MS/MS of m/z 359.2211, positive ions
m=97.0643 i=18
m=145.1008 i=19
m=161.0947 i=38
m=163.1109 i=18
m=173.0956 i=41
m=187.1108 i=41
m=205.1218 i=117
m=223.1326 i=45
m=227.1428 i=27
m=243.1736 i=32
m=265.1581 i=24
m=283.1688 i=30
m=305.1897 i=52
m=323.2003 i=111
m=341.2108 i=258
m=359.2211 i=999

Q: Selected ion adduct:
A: [M+H]+
Q: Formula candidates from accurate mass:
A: C22H30O4 (-1.6 ppm), C14H32ClFN4O3 (-2.4 ppm), C15H27F5N4 (-4.9 ppm); 18 CHNOPSFCl formulas within 5 ppm
Q: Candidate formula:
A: C22H30O4
Q: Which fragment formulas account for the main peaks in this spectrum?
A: 341.2108 C22H29O3+; 323.2003 C22H27O2+; 305.1897 C22H25O+; 243.1736 C17H23O+; 223.1326 C13H19O3+; 205.1218 C13H17O2+; 187.1108 C13H15O+; 173.0956 C12H13O+
Q: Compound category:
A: Lipids and lipid-like molecules > Steroids and steroid derivatives > Androstane steroids
Q: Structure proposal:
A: CC12CCC(=O)C=C1C=CC1C2CCC2(C)C1CCC2(O)CCC(=O)O
Q: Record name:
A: Canrenoic acid
Q: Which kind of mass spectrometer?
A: Orbitrap ID-X
Q: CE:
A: NCE 20%
